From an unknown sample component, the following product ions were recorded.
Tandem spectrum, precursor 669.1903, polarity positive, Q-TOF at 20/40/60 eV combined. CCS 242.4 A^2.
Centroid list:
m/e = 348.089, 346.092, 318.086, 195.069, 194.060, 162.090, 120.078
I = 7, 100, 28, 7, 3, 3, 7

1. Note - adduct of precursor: [2M+Na]+
2. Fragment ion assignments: 120.078 C6H11NNa+
3. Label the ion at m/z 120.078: C6H11NNa+
4. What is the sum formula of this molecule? C11H16F3N5OS
5. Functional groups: amide; thioether; piperidine; trifluoromethyl
6. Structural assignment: CC1CCCN(C(=O)CSc2nnnn2CC(F)(F)F)C1
